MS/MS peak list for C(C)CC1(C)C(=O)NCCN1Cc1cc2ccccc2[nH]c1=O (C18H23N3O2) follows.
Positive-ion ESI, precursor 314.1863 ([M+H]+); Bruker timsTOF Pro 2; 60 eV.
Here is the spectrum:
m/z & intensità & assegnazione \\
130.0655 & 100 & C9H8N+ \\
103.0546 & 24 &  \\
158.0605 & 23 & C10H8NO+ \\
115.0546 & 13 &  \\
128.0498 & 12 & C9H6N+ \\
77.0390 & 8 & C6H5+ \\
156.0451 & 3 & C10H6NO+ \\
132.0450 & 3 &  \\
